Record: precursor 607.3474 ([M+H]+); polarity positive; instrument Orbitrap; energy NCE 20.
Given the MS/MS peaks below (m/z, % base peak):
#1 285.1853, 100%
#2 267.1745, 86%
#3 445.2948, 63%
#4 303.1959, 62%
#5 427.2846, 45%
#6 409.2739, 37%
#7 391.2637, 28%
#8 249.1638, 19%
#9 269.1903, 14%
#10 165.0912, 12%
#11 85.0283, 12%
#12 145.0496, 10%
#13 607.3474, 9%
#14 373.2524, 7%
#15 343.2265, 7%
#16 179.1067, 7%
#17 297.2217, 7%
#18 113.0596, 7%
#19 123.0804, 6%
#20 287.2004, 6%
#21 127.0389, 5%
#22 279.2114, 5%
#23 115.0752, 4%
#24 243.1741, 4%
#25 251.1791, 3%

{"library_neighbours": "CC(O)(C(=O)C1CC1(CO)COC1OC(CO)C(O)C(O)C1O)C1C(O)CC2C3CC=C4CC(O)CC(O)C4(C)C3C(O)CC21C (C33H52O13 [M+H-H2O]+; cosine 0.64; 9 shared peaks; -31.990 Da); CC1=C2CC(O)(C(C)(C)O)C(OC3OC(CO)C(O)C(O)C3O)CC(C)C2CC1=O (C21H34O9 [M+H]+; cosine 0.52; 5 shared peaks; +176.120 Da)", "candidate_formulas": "C35H47FN4O2S (-0.4 ppm), C33H50O10 (-0.5 ppm), C26H56ClN2O9P (-1.8 ppm), C32H48F2N4O3S (-2.3 ppm); 181 CHNOPSFCl formulas within 5 ppm", "formula": "C33H50O10", "precursor_ion": "C33H51O10+", "fragments": "445.2948 C27H41O5+; 285.1853 C19H25O2+; 267.1745 C19H23O+", "class": "Steroids and steroid derivatives / Steroidal glycosides", "smiles": "C=C(CCC1=C(C)C2C(CC3C4CC=C5CC(O)CC(O)C5(C)C4C(O)CC32C)O1)COC1OC(CO)C(O)C(O)C1O", "name": "(1beta,3beta,9xi,11alpha,14xi)-1,3,11-Trihydroxyfurosta-5,20(22),25-trien-27-yl beta-D-glucopyranoside", "reported_from": "Helleborus orientalis"}
